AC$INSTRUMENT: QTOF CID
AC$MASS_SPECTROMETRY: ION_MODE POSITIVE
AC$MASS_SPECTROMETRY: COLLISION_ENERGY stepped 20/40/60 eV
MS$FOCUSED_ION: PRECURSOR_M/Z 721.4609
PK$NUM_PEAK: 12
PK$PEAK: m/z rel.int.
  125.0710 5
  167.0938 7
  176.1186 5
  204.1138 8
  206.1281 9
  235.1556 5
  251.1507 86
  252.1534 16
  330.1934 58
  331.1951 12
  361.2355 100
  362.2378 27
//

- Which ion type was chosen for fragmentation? [2M+H]+
- State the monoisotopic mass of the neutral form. 360.2274
- Determine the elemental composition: C18H28N6O2
- What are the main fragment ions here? 361.2355 C18H29N6O2+, 330.1934 C17H24N5O2+, 251.1507 C12H19N4O2+
- Groups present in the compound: lactam; secondary amine; pyrazole
- Predicted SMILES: Cc1nn(C)c(C)c1C1C(NCc2noc(C(C)(C)C)n2)CC(=O)N1C
